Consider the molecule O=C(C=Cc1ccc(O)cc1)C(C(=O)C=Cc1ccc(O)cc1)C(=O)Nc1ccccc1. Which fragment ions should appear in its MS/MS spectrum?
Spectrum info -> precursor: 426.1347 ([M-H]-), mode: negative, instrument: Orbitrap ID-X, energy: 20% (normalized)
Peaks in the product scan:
426.133 : 100 C26H20NO5-, 333.075 : 10 C20H13O5-, 324.085 : 5, 320.091 : 4 C19H14NO4-, 262.086 : 11 C17H12NO2-, 218.045 : 10, 119.050 : 18 C8H7O-
